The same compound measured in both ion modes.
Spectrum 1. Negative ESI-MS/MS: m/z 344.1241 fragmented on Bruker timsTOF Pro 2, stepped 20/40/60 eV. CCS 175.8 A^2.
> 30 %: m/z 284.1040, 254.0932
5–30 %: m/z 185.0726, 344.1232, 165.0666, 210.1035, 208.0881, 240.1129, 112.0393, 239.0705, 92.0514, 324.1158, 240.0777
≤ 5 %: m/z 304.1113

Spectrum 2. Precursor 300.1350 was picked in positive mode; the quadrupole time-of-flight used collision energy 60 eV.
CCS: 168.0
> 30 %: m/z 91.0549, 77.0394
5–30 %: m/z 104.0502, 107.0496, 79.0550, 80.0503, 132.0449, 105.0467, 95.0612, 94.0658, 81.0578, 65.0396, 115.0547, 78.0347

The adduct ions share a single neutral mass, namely 299.1259 from 344.1241 as [M+HCOO]-; 299.1277 from 300.1350 as [M+H]+.
formula	C16H17N3O3
fragments	from the [M+HCOO]- precursor, 284.1040 C15H14N3O3-, 254.0932 C14H12N3O2-, 240.1129 C14H14N3O-, 210.1035 C13H12N3-, 208.0881 C13H10N3-
smiles	c1(C2CC2)cnn(C)c1C(=O)Nc1ccc(C)c(C(=O)O)c1
name	5-(4-cyclopropyl-1-methyl-1H-pyrazole-5-amido)-2-methylbenzoic acid
